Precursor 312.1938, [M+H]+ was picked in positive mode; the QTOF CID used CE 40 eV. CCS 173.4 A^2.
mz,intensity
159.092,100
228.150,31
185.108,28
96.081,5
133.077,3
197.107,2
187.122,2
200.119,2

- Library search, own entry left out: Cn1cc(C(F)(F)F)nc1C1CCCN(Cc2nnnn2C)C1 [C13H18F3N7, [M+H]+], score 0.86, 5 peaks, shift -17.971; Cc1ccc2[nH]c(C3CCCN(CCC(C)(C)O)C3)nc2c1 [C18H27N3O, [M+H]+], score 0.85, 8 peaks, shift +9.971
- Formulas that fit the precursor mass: C13H30FN3S2 (0.0 ppm), C16H21N7 (+2.2 ppm), C12H29N3O4S (-4.4 ppm); 22 CHNOPSFCl formulas within 10 ppm
- Which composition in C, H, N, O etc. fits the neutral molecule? C16H21N7
- Neutral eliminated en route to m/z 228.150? C2H4N4
- Output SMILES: Cc1ccc2[nH]c(C3CCCN(Cc4nnnn4C)C3)nc2c1
